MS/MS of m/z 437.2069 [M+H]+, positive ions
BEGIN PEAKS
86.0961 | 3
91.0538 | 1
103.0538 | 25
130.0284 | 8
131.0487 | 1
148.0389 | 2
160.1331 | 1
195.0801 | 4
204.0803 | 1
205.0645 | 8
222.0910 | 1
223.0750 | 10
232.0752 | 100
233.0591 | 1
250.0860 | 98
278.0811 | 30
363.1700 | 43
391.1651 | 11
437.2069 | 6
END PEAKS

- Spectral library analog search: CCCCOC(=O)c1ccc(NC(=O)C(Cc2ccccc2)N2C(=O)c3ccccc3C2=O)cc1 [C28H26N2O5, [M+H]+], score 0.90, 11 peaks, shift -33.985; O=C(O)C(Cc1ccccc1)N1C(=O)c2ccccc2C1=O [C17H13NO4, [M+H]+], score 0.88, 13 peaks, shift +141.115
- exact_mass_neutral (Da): 436.1998
- Formula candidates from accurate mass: C13H35Cl2N8O2P (-0.3 ppm), C25H28N2O5 (-0.5 ppm), C17H36Cl2F2N4S (-2.2 ppm), C18H34ClN4O4P (-2.3 ppm), C22H35ClF2O2S (-4.2 ppm); 77 CHNOPSFCl formulas within 5 ppm
- What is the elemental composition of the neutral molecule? C25H28N2O5
- Canonical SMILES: CCOC(=O)C(CC(C)C)NC(=O)C(Cc1ccccc1)N1C(=O)c2ccccc2C1=O
- Instrument: Orbitrap ID-X
- Energy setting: stepped or merged NCE 15/20/60
